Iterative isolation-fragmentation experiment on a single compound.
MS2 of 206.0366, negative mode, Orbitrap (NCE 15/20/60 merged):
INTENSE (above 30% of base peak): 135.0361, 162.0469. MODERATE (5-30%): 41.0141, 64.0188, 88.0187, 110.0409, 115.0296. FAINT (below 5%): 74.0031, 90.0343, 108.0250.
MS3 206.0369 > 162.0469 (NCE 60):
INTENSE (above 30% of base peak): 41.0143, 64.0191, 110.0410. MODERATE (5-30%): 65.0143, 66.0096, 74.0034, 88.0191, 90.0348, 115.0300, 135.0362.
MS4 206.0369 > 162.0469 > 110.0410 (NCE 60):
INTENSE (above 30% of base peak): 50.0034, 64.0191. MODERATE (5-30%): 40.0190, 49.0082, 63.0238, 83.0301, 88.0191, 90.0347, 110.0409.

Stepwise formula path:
C9H5FN3O2- -(CO2)-> C8H5FN3- -(C2N2)-> C6H5FN-
1. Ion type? [M-H]-
2. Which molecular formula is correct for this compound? C9H6FN3O2
3. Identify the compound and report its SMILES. c1cc(-n2ncc(C(=O)O)n2)ccc1F
